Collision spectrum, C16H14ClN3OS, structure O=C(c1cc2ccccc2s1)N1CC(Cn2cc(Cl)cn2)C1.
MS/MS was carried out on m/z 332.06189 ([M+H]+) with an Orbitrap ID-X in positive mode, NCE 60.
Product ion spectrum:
+++ [over 30%]: 161.00562
++ [5 to 30%]: 115.00568, 133.01072, 151.02123, 173.04778
+ [up to 5%]: 89.03855, 103.00571, 155.03704
